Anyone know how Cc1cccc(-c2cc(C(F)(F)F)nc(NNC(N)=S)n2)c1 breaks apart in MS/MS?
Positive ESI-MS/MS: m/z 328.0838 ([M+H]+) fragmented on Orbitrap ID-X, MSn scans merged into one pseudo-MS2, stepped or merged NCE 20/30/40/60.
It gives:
tall (above 30% of base peak): m/z 311.0570 269.1008 253.0821 252.0743 232.0682
medium (5-30%): m/z 328.0835 254.0899 250.0787 238.0587 205.0572 200.0816 155.0602 142.0651 141.0446 115.0542
short (below 5%): m/z 236.0631 218.0525 186.0651 128.0494 91.0102
